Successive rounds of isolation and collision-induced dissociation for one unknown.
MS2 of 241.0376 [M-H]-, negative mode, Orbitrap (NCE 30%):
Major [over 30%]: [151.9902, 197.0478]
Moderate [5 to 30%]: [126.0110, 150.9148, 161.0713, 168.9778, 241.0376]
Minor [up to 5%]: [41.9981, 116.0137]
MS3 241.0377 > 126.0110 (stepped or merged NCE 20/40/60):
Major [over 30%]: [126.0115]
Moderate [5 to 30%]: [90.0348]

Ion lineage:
C10H10ClN2O3- -(C4H5NO3)-> C6H5ClN-
Empirical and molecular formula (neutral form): C10H11ClN2O3. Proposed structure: CN(C)C(=O)Nc1ccc(C(=O)O)c(Cl)c1.
